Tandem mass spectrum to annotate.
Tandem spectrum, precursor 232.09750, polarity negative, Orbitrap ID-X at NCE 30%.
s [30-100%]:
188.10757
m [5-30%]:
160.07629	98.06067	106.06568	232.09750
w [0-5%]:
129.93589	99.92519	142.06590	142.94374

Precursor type [M-H]-; M(neutral) = 232.09750 + 1.0073 = 233.1048 Da.
Even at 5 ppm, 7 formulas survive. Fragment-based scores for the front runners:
C13H15NO3 -1.8 ppm, 92%
C8H16ClN5O +1.9 ppm, 11%
C7H16N5O2P +2.6 ppm, 24%
C6H15N7OS -4.7 ppm, 7%
C6H12FN7O2 +4.8 ppm, 24%
Given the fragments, C13H15NO3 is the most plausible formula (-1.8 ppm; RDBE 7).
Consistent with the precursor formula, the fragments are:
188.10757 C12H14NO-, loss of carbon dioxide (CO2)
160.07629 C10H10NO-, loss of C3H4O2
142.06590 C10H8N-, loss of C3H6O3
106.06568 C7H8N-, loss of C6H6O3
98.06067 C5H8NO-, loss of C8H6O2
What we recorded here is 3-[(cyclobutylcarbonyl)amino]-4-methylbenzoic acid, with formula C13H15NO3 and SMILES Cc1ccc(C(=O)O)cc1NC(=O)C1CCC1.
Isomeric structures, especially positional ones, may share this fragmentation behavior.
